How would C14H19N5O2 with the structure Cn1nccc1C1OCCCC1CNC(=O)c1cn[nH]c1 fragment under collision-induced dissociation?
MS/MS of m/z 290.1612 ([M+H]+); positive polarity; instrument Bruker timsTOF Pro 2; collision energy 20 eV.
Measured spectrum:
(290.1615; 31) (C14H20N5O2+); (196.1450; 6) (C10H18N3O+); (179.1184; 64) (C10H15N2O+); (167.1185; 100) (C9H15N2O+); (97.0653; 2) (C6H9O+); (95.0248; 8) (C4H3N2O+)
